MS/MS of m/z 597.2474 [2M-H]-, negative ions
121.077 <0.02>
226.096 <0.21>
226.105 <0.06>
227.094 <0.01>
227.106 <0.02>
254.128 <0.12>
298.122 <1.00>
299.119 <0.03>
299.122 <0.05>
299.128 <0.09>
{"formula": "C16H17N3O3", "fragments": "298.122 C16H16N3O3-, 254.128 C15H16N3O-", "smiles": "O=C(O)c1cccc(CNC(=O)c2cnc3n2CCCC3)c1", "instrument": "Bruker timsTOF Pro 2", "collision_energy": "40 eV", "ccs": "232.6"}
